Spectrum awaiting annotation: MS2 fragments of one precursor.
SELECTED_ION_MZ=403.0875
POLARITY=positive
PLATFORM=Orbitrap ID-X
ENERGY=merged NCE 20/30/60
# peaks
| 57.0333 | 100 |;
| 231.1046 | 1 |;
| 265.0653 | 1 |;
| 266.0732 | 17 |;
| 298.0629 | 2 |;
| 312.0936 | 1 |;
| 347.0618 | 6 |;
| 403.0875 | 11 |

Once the [M+H]+ adduct is accounted for, M = 403.0875 - 1.0073 = 402.0802 Da.
There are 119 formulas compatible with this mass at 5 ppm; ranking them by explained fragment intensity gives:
C19H19N2O4PS -0.2 ppm, 100%
C12H23ClN4O5S2 +1.0 ppm, 100%
C18H15FN4O4S +1.0 ppm, 100%
C20H19ClN2O3S -0.7 ppm, 99%
Fragment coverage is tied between C20H19ClN2O3S and C19H19N2O4PS; the assignment is C20H19ClN2O3S (-0.7 ppm, RDBE 12).
Major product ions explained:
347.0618 C17H16ClN2O2S+, loss of C3H4O
266.0732 C17H13ClN+, loss of C3H7NO3S
57.0333 C3H5O+, loss of C17H15ClN2O2S
Formula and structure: C20H19ClN2O3S; O=S(N)(=O)c1ccc(-n2c(-c3ccc(Cl)cc3)cc(C(=O)CC)c2C)cc1
